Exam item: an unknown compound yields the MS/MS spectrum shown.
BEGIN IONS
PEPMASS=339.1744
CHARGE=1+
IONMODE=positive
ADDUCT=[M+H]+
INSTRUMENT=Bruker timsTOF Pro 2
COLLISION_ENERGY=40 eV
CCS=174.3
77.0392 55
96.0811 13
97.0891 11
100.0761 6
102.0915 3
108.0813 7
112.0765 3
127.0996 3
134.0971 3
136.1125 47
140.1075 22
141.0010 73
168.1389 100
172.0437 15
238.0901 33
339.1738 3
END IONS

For [M+H]+ the neutral molecule weighs 339.1744 - 1.0073 = 338.1671.
Only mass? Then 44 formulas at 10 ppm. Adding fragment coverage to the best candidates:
C17H26N2O3S +2.1 ppm, 99%
C11H27N6O2PS +5.2 ppm, 91%
C10H23FN8O2S +6.7 ppm, 95%
Top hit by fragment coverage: C17H26N2O3S [+2.1 ppm, RDBE 6]
Peak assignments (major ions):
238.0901 C12H16NO2S+, loss of C5H11NO
172.0437 C7H10NO2S+, loss of C10H17NO
168.1389 C10H18NO+, loss of C7H9NO2S
141.0010 C6H5O2S+, loss of C11H22N2O
140.1075 C8H14NO+, loss of C9H13NO2S
136.1125 C9H14N+, loss of C8H13NO3S
97.0891 C6H11N+, loss of C11H16NO3S
96.0811 C6H10N+, loss of C11H17NO3S
77.0392 C6H5+, loss of C11H22N2O3S; phenyl
Possible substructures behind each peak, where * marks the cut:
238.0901 *C1CCCC1N(C)S(=O)(=O)c1ccccc1
172.0437 *N(C)S(=O)(=O)c1ccccc1
168.1389 *C1CCCC1N1CCC(OC)C1
141.0010 *S(=O)(=O)c1ccccc1
Taken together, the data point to COC1CCN(C2CCCC2N(C)S(=O)(=O)c2ccccc2)C1 (C17H26N2O3S).
